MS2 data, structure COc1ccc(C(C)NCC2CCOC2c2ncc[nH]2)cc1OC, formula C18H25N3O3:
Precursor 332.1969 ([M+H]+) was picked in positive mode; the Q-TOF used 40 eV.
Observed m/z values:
strong (>30%): 165.0917 [C10H13O2+]
medium (5-30%): 105.0710 [C8H9+] 133.0658 [C9H9O+] 134.0731 [C7H8N3+] 139.0876 [C7H11N2O+] 150.0684 [C7H8N3O+]
weak (<5%): 135.0448 [C8H7O2+] 135.0806 [C9H11O+]
CCS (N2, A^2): 180.6
